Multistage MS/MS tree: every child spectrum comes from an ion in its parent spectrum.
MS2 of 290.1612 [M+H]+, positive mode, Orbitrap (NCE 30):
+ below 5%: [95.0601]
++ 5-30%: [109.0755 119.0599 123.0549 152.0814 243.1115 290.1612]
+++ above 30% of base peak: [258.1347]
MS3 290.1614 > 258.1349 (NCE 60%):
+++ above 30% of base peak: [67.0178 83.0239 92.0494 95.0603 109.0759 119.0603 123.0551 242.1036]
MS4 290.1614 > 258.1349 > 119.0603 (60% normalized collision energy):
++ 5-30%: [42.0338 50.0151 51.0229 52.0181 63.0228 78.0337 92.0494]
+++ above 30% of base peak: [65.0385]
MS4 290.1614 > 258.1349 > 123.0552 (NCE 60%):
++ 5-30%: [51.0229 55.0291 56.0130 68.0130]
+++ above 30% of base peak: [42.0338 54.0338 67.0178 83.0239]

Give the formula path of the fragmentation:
C14H20N5O2+ -(CH4O)-> C13H16N5O+ -(C6H9N3O)-> C7H7N2+
C14H20N5O2+ -(CH4O)-> C13H16N5O+ -(C7H9N3)-> C6H7N2O+
Q: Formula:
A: C14H19N5O2
Q: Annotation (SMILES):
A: COc1cc(C)nc(N2CC(OC)(c3ccnn3C)C2)n1
